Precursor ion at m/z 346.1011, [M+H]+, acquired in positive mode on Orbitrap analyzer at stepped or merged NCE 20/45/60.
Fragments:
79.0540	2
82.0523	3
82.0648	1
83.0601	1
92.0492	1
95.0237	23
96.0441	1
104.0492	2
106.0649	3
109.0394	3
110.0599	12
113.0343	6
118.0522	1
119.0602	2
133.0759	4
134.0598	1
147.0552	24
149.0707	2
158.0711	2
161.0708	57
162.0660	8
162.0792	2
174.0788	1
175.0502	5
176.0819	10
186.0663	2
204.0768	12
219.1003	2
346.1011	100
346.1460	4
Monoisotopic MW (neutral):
345.0947
Which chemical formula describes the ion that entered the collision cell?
C17H17FN3O2S+
Propose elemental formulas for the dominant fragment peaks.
204.0768 C10H10N3O2+; 176.0819 C9H10N3O+; 161.0708 C9H9N2O+; 147.0552 C8H7N2O+; 110.0599 C6H8NO+
Write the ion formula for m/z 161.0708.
C9H9N2O+
For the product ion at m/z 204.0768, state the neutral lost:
C7H7FS
Molecular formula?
C17H16FN3O2S
From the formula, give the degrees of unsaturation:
11
Moieties:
amide, thioether, benzene ring, furan, pyrazole, aryl fluoride
Translate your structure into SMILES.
Cn1nccc1-c1ccc(CNC(=O)CSc2ccc(F)cc2)o1
